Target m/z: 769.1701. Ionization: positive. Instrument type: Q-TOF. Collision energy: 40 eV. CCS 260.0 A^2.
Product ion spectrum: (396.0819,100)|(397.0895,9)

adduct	[2M+Na]+
formula	C15H15ClF3N5O
